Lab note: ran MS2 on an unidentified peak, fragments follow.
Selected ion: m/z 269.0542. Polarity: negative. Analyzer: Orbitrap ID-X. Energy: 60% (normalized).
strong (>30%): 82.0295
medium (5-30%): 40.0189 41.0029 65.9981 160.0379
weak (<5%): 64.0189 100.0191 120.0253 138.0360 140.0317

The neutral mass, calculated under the [M-H]- assumption, is 269.0542 + 1.0073 = 270.0615 Da.
A 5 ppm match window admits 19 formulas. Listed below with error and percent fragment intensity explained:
C10H6N8O2 +0.4 ppm, 96%
C12H9F3N2O2 -0.5 ppm, 100%
C10H14N4OS2 +2.1 ppm, 97%
C9H10F4N2O3 -4.7 ppm, 96%
Only C12H9F3N2O2 explains m/z 120.0253, assigning it to C7H3FN-; C10H14N4OS2 does not.
Highest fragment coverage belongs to C12H9F3N2O2, which deviates by -0.5 ppm and has RDBE 8.
Identify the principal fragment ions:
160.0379 C7H5F3N-, loss of C5H3NO2
120.0253 C7H3FN-, loss of C5H5F2NO2
100.0191 C7H2N-, loss of C5H6F3NO2
82.0295 C4H4NO-, loss of C8H4F3NO
65.9981 C3NO-, loss of C9H8F3NO
40.0189 C2H2N-, loss of C10H6F3NO2
Product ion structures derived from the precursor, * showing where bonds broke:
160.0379 *Nc1ccc(C(F)(F)F)cc1
82.0295 *c1cnoc1C
65.9981 *c1cnoc1*
Taken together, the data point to leflunomide (C12H9F3N2O2; Cc1oncc1C(=O)Nc1ccc(C(F)(F)F)cc1).
